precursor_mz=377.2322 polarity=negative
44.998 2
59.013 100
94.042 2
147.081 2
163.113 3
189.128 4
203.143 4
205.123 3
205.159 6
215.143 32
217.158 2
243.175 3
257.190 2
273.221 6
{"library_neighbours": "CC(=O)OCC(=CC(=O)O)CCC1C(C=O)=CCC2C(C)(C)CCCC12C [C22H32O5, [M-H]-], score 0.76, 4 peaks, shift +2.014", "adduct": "[M-H]-", "neutral_mass": "378.2406", "candidate_formulas": "C16H35N4O4P (-0.3 ppm), C16H27FN10 (-2.5 ppm), C22H34O5 (-3.0 ppm), C16H32F2N6S (+4.6 ppm); 13 CHNOPSFCl formulas within 5 ppm", "formula": "C22H34O5", "fragments": "273.221 C19H29O-; 215.143 C15H19O-; 205.159 C14H21O-; 203.143 C14H19O-; 59.013 C2H3O2-", "class": "Prenol lipids / Diterpenoids", "smiles": "CC(=O)OC1C(=O)C(C)=C(CCC(C)CC(=O)O)C2(C)CCCC(C)(C)C12", "instrument": "Orbitrap ID-X", "collision_energy": "60% (normalized)"}
